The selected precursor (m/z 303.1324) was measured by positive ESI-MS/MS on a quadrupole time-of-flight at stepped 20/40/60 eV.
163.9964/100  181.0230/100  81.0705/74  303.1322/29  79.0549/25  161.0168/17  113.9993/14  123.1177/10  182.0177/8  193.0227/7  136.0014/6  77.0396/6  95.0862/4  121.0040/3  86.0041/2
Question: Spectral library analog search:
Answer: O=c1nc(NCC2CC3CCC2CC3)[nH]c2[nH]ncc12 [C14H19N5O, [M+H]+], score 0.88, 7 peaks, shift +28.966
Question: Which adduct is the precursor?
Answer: [M+H]+
Question: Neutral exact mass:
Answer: 302.1242
Question: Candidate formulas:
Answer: C7H17F3N8S (+0.7 ppm), C10H23ClN2O6 (+2.2 ppm), C14H17F3N2O2 (+3.0 ppm); 38 CHNOPSFCl formulas within 10 ppm
Question: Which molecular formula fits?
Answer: C14H17F3N2O2
Question: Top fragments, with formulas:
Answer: 181.0230 C5H4F3N2O2+; 163.9964 C5HF3NO2+; 161.0168 C5H3F2N2O2+; 123.1177 C9H15+; 81.0705 C6H9+
Question: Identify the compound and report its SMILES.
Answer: O=C(NCC1(C2CCC2)CCC1)c1ncoc1C(F)(F)F
